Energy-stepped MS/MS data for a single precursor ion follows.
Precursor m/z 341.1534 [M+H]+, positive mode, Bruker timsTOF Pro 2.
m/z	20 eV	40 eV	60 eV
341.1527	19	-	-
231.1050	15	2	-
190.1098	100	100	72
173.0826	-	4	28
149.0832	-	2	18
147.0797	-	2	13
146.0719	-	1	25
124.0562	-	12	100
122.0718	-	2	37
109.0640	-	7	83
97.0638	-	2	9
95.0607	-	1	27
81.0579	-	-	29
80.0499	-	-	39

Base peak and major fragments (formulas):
231.1050 C12H12FN4+, 173.0826 C9H9N4+, 124.0562 C7H7FN+, 122.0718 C6H8N3+, 95.0607 C5H7N2+, 80.0499 C5H6N+
Composition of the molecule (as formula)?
C17H17FN6O
Any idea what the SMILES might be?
Cc1ccc(-n2nc(C)cc2NC(=O)CCc2cncc(F)c2)nn1
